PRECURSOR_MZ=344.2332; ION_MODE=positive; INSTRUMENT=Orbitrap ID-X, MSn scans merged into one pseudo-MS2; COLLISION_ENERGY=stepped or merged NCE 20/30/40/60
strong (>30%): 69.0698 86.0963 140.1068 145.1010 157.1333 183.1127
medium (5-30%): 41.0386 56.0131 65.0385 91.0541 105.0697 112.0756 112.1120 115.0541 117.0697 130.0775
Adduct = [M+H]+
Neutral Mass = 343.2260
Precursor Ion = C20H30N3O2+
Formula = C20H29N3O2
Rdbe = 8
Smiles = C1CCC(CNC(=O)NCCC(=O)N2CCCCC2)c2ccccc21
